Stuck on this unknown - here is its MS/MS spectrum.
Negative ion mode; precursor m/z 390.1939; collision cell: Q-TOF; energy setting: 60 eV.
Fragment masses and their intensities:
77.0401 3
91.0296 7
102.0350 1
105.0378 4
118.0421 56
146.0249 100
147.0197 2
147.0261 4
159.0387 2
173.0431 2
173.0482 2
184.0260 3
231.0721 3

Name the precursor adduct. [M-H]-
Calculated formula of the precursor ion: C22H24N5O2-
Assign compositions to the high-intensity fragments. 146.0249 C8H4NO2-, 118.0421 C6H4N3-, 77.0401 C6H5-
Fragment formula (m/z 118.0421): C6H4N3-
Name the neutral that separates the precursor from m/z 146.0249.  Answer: C14H20N4
What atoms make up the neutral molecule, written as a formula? C22H25N5O2
Predicted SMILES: CN(C(=O)c1ccccc1C(=O)NCc1nnc2ccccn12)C1CCCCC1
